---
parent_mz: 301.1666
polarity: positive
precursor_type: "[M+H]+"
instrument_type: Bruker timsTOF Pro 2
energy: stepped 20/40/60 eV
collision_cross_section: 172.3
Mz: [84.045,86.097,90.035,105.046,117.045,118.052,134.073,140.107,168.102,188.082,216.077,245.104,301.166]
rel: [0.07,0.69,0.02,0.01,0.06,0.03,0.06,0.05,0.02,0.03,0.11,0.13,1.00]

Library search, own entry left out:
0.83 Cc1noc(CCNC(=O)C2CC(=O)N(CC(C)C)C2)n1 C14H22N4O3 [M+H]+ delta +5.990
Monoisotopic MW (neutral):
300.1586
Possible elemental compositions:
C8H22ClFN8O (+1.4 ppm), C16H20N4O2 (+2.3 ppm), C12H25FO7 (+3.0 ppm); 25 CHNOPSFCl formulas within 10 ppm
Q: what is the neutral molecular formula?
C16H20N4O2
Annotate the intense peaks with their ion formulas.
245.104 C12H13N4O2+, 216.077 C11H10N3O2+, 140.107 C8H14NO+, 134.073 C7H8N3+, 118.052 C7H6N2+, 117.045 C7H5N2+, 86.097 C5H12N+, 84.045 C4H6NO+
Annotation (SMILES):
CC(C)CN1CC(C(=O)NCc2cncc(C#N)c2)CC1=O
